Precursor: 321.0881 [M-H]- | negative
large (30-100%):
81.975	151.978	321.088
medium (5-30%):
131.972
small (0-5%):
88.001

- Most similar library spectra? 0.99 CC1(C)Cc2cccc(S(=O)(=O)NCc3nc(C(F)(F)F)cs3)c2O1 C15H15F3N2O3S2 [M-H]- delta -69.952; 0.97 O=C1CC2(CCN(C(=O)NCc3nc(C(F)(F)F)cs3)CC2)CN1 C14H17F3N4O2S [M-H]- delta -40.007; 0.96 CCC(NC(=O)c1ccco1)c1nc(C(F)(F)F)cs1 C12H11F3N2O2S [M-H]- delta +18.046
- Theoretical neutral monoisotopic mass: 322.0963
- State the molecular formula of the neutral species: C13H17F3N2O2S
- Fragment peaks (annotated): 151.978 C4HF3NS-; 131.972 C4F2NS-; 81.975 C3NS-
- Key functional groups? amide, thiazole, trifluoromethyl
- What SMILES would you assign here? CC(C(=O)NCc1nc(C(F)(F)F)cs1)C1CCOCC1
- Instrument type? Bruker timsTOF Pro 2
- Which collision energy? stepped 20/40/60 eV
- CCS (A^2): 182.5
